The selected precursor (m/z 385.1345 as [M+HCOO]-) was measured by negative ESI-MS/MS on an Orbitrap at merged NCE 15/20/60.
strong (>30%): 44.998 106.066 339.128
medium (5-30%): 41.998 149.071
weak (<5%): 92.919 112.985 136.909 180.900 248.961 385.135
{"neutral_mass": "340.1358", "formula": "C18H20N4OS", "fragments": "339.128 C18H19N4OS-; 149.071 C8H9N2O-; 106.066 C7H8N-; 41.998 CNO-", "diagnostic_ions": "41.998 = cyanate", "smiles": "Cn1cc(-c2cccs2)nc1CCNC(=O)Nc1ccccc1C"}
